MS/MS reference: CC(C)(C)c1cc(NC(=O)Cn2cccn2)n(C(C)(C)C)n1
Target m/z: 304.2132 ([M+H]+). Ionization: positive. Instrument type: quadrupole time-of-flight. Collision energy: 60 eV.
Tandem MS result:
m/z & Intensity \\
81.0452 & 1.00 \\
84.0560 & 0.24 \\
96.0565 & 0.22 \\
122.0725 & 0.15 \\
124.0513 & 0.09 \\
125.0956 & 0.05 \\
136.0879 & 0.22 \\
137.0954 & 0.18 \\
140.1191 & 0.20 \\
150.1030 & 0.10 \\
152.1188 & 0.13 \\
166.0969 & 0.05 \\
Ion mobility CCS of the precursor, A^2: 175.2
